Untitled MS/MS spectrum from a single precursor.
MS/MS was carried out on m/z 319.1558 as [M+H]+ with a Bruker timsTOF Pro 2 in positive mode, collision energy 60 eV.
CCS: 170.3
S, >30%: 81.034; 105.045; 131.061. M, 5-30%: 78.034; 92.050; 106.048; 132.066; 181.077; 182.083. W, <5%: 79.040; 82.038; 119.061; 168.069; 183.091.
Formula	C19H18N4O
Smiles	c1cncc(CN(Cc2cn3ccccc3n2)Cc2ccco2)c1
